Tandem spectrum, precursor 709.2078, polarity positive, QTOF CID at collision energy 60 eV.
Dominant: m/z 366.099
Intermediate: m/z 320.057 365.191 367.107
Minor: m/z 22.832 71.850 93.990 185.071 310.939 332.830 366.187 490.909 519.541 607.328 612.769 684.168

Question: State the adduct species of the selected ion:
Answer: [2M+Na]+
Question: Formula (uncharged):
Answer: C15H21NO6S
Question: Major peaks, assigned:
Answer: 320.057 C13H15NNaO5S+
Question: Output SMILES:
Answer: CCOC(=O)C(C(=O)OCC)N(C)S(=O)(=O)c1ccc(C)cc1
Question: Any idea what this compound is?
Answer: 1,3-diethyl 2-(N-methyl-4-methylbenzenesulfonamido)propanedioate
